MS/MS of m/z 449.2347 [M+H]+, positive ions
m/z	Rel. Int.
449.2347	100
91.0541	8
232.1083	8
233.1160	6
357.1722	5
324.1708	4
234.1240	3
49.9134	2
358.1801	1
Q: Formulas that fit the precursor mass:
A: C26H29FN4O2 (-0.1 ppm), C19H35F3O8 (-2.2 ppm), C29H28N4O (+2.5 ppm), C21H29F5N4O (+2.8 ppm), C25H33FO6 (+2.9 ppm); 72 CHNOPSFCl formulas within 5 ppm
Q: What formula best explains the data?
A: C26H29FN4O2
Q: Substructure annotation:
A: amide, tertiary amine, benzene ring, pyrimidine, aryl fluoride
Q: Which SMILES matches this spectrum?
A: CC(C)c1nc2c(c(=O)n1CC(=O)NCc1ccc(F)cc1)CCN(Cc1ccccc1)C2
Q: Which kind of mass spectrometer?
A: Orbitrap ID-X
Q: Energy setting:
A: 20% (normalized)
